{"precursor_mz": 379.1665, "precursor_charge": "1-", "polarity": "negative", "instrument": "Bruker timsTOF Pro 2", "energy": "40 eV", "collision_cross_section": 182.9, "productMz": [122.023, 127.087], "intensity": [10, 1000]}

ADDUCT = [M+HCOO]-
FORMULA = C13H26N4O4S
FRAGMENTS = 127.087 C6H11N2O-
SMILES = CCN(CCCNC(=O)N1CCC(C(N)=O)CC1)S(C)(=O)=O
